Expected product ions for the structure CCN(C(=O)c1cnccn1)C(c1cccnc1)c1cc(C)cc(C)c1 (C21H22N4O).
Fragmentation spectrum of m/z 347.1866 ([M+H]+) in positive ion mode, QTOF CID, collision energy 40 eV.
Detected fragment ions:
106.041[71]  180.081[41]  181.089[888]  195.104[49]  196.113[1000]  198.126[58]  211.123[39]
